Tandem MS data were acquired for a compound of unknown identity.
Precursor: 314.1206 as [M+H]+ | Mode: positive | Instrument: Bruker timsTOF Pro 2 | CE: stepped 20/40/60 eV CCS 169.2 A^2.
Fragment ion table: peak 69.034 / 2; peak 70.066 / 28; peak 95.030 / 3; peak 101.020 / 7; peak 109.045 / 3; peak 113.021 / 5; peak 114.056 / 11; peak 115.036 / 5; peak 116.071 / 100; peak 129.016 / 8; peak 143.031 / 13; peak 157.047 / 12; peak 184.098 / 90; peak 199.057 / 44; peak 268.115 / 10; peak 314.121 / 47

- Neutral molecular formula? C15H17F2NO4
- Elucidated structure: O=C(O)C1CCCN1C(=O)CCCOc1ccc(F)cc1F
